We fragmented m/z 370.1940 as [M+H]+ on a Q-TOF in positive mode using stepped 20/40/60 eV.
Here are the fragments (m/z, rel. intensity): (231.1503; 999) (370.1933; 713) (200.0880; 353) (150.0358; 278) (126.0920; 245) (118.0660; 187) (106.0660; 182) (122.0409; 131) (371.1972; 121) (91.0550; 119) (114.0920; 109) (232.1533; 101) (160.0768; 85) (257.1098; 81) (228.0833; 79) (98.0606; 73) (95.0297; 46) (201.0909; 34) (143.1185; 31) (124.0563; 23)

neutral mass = 369.1853
precursor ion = C21H25FN3O2+
fragments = 257.1098 C15H14FN2O+, 228.0833 C14H11FNO+, 200.0880 C13H11FN+, 150.0358 C8H5FNO+, 126.0920 C7H12NO+, 122.0409 C7H5FN+, 114.0920 C6H12NO+, 98.0606 C5H8NO+
formula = C21H24FN3O2
rdbe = 11
groups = amide; secondary amine; benzene ring; pyrrolidine; aryl fluoride
smiles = O=C(Nc1ccc(F)cc1)C(NCCC(=O)N1CCCC1)c1ccccc1
